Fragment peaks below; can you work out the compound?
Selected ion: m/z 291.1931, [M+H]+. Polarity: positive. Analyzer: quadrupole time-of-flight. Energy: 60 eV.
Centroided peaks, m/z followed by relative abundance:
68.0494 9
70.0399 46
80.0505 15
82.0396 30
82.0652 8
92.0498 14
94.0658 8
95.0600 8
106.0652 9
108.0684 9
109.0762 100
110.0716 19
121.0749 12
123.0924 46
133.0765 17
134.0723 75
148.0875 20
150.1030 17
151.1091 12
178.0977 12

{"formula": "C14H22N6O", "rdbe": "7", "smiles": "c1nc(CN2CCOCC2c2c(C)n[nH]c2C)n(CC)n1"}
